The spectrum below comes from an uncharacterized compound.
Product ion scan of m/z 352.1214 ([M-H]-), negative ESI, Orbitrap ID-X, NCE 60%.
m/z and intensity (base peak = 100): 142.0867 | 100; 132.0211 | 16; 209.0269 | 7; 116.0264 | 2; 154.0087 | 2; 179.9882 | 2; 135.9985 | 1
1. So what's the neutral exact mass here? 353.1297
2. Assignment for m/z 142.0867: C7H12NO2-
3. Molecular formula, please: C17H23NO5S
4. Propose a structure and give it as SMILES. CCS(=O)(=O)c1ccc(CC(=O)NC2(C(=O)O)CCCCC2)cc1
